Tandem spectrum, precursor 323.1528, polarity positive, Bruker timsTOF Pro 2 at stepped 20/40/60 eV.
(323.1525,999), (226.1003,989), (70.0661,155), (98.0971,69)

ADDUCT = [M+H]+
NEUTRAL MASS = 322.1448
FORMULA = C17H23ClN2O2
PRECURSOR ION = C17H24ClN2O2+
SMILES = O=C(C1CCCN1)N1CCCC(COc2ccccc2Cl)C1
